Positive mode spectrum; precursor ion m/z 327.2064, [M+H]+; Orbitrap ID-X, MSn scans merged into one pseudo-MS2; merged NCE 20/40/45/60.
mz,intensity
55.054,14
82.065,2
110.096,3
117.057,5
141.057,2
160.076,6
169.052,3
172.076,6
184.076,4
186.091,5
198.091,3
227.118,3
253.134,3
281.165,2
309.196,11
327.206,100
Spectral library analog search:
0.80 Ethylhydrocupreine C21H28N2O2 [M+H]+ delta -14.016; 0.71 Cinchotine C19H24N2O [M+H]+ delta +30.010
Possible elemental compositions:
C10H24F2N8O2 (+0.3 ppm), C20H26N2O2 (-0.9 ppm), C12H30N4O4S (+1.1 ppm), C15H27ClN6 (+1.7 ppm), C13H26N8S (-3.0 ppm); 13 CHNOPSFCl formulas within 5 ppm
Identify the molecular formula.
C20H26N2O2
Compute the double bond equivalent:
9
Where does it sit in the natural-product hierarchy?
Alkaloids / Tryptophan alkaloids
Which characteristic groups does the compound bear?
alcohol; methoxy; tertiary amine; benzene ring; pyridine; piperidine
Identified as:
Hydroquinine
Assigned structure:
CCC1CN2CCC1CC2C(O)c1ccnc2ccc(OC)cc12
Dominant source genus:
Cinchona
